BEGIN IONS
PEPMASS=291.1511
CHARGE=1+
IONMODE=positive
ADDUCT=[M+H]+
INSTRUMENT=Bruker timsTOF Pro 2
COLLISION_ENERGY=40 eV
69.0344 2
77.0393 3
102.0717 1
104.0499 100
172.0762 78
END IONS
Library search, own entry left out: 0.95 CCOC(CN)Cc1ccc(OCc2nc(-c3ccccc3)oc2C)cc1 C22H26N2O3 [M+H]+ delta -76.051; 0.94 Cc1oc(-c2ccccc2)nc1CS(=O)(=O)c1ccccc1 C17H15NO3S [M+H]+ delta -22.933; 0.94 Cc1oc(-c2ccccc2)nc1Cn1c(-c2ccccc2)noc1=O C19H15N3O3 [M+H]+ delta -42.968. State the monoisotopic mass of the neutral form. 290.1431. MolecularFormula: C16H19FN2O2. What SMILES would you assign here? C1(F)CC(CO)N(Cc2nc(-c3ccccc3)oc2C)C1.
